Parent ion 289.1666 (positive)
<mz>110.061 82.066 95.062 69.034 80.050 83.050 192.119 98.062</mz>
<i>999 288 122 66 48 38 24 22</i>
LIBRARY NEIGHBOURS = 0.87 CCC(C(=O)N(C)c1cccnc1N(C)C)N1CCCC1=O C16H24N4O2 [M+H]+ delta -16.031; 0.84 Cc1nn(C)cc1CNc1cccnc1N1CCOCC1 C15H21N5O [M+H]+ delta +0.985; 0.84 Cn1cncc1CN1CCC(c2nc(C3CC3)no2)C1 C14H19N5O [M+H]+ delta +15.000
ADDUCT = [M+H]+
CANDIDATE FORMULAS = C15H20N4O2 (+2.4 ppm), C10H20F4N4O (+6.9 ppm), C14H24O6 (+7.1 ppm); 15 CHNOPSFCl formulas within 10 ppm
FORMULA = C15H20N4O2
PRECURSOR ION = C15H21N4O2+
SMILES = Cc1nc(CN2CCC(c3nc(C4CC4)no3)C2)oc1C
NAME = 3-cyclopropyl-5-{1-[(4,5-dimethyl-1,3-oxazol-2-yl)methyl]pyrrolidin-3-yl}-1,2,4-oxadiazole
INSTRUMENT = Bruker timsTOF Pro 2
COLLISION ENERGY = 60 eV
CCS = 166.7
